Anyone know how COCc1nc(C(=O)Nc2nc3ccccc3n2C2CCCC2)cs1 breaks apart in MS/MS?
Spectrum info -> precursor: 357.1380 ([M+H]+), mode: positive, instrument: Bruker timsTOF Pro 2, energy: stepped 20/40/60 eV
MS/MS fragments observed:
| No. | m/e | Abund |
| ----- | ----- | ----- |
| 1 | 98.0063 | 20 |
| 2 | 133.0638 | 8 |
| 3 | 156.0117 | 42 |
| 4 | 160.0509 | 17 |
| 5 | 224.0696 | 34 |
| 6 | 257.0495 | 39 |
| 7 | 289.0757 | 45 |
| 8 | 357.1389 | 100 |
Collision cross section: 184.6
